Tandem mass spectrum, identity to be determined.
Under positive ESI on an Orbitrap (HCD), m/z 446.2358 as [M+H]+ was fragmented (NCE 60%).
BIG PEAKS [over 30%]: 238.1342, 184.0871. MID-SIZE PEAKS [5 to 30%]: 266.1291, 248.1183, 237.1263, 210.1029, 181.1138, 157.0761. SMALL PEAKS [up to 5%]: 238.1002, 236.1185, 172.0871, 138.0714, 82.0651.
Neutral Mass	445.2278
Precursor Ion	C26H29FN5O+
Fragments	266.1291 C16H16N3O+, 248.1183 C16H14N3+, 238.1342 C15H16N3+, 210.1029 C13H12N3+, 184.0871 C11H10N3+, 181.1138 C10H14FN2+, 157.0761 C10H9N2+, 138.0714 C8H9FN+
Formula	C26H28FN5O
Rdbe	15
Groups	amide, aniline nitrogen, benzene ring, piperidine, piperazine, aryl fluoride
Smiles	O=C(C1CCN(c2ccc(-c3ccccc3)nn2)CC1)N1CCN(c2ccccc2F)CC1
